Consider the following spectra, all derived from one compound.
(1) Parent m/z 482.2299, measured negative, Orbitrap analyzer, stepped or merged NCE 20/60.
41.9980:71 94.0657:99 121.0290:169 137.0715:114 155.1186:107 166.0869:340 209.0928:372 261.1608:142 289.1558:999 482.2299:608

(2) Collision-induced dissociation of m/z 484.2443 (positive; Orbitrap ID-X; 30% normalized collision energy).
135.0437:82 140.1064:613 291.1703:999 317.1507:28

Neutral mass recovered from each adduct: 483.2372 from 482.2299 as [M-H]-; 483.2370 from 484.2443 as [M+H]+.
FORMULA: C26H33N3O6
FRAGMENTS: from the [M+H]+ precursor, 291.1703 C16H23N2O3+, 140.1064 C8H14NO+, 135.0437 C8H7O2+
SMILES: CCOC(=O)c1c(C)[nH]c(C(=O)N2CCC(C(C)C(=O)NCc3ccc4c(c3)OCO4)CC2)c1C
